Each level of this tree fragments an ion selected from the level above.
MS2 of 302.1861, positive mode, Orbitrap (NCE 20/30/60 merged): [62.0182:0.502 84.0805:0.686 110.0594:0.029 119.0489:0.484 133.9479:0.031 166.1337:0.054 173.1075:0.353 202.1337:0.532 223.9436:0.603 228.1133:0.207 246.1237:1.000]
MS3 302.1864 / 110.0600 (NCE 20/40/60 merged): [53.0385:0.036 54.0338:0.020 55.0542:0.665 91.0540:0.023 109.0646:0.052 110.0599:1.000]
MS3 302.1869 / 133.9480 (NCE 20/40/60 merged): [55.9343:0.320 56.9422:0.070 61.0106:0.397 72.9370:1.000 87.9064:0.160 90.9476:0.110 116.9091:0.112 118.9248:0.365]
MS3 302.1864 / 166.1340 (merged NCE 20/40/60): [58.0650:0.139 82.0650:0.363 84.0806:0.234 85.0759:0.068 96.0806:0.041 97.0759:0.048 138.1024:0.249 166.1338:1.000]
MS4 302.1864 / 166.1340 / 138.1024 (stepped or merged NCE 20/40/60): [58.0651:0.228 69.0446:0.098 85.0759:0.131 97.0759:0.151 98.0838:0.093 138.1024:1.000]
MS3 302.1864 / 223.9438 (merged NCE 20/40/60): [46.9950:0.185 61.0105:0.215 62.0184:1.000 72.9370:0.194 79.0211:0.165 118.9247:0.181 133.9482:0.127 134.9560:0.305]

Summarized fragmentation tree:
C17H24N3O2+, minus C11H16N2O gives C6H8NO+
C17H24N3O2+, minus C8H8O2 gives C9H16N3+, minus C2H4 gives C7H12N3+
1. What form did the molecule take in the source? [M+H]+
2. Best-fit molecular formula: C17H23N3O2
3. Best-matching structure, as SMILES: Cc1ccc(C(=O)N2CCN(C(=O)CN3CCCC3)C2)cc1
